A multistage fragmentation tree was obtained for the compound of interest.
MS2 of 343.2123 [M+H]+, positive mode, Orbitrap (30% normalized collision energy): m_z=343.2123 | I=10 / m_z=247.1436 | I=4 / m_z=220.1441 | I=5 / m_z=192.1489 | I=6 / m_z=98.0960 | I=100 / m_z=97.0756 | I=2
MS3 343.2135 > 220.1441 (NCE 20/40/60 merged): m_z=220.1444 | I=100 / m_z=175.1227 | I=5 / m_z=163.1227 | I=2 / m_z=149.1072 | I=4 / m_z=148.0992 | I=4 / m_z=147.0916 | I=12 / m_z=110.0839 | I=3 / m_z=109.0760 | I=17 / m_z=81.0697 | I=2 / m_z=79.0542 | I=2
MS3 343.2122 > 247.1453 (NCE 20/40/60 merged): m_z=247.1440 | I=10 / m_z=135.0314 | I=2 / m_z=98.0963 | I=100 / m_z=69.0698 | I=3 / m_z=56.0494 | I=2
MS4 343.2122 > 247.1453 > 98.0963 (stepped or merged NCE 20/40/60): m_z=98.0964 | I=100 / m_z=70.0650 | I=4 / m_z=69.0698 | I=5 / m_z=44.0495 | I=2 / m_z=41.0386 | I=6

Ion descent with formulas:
C19H27N4O2+ -(C7H9NO)-> C12H18N3O+
C19H27N4O2+ -(C5H8N2)-> C14H19N2O2+ -(C8H7NO2)-> C6H12N+
FORMULA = C19H26N4O2
SMILES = CCc1nccn1CC1CCN(C(=O)Nc2ccccc2OC)CC1
